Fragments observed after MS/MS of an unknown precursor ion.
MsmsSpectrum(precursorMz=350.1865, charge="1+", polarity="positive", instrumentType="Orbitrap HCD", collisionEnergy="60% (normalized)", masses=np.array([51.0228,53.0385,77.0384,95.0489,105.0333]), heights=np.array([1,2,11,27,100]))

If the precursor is [M+H]+, then M = 350.1865 - 1.0073 = 349.1792 Da.
Accurate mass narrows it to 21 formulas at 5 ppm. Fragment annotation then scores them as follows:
C21H23N3O2 +0.6 ppm, 100%
C11H21F2N9O2 +1.7 ppm, 100%
C18H24FN3O3 -2.7 ppm, 100%
Fragment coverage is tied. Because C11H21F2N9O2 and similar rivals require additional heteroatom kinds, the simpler C21H23N3O2 is chosen (+0.6 ppm; RDBE 12).
The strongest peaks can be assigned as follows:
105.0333 C7H5O+, loss of C14H19N3O; benzoyl
77.0384 C6H5+, loss of C15H19N3O2; phenyl
Assign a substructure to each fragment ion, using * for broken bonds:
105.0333 *C(=O)c1ccccc1
77.0384 *c1ccccc1
Compound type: N-alkylindoles
Structure: CCCCCCn1c(O)c(N=NC(=O)c2ccccc2)c2ccccc21 (C21H23N3O2).
